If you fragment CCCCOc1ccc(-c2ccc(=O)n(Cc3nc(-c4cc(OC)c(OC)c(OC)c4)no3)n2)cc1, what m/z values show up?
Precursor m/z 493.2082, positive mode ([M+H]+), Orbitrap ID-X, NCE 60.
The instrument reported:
# tall
201.0657 [C11H9N2O2+] 173.0712 [C10H9N2O+]
# medium
173.0589 257.1284 [C15H17N2O2+] 57.0697 [C4H9+] 146.0598 130.0650
# short
174.0549 156.0441 [C10H6NO+] 145.0761 [C9H9N2+] 145.0644
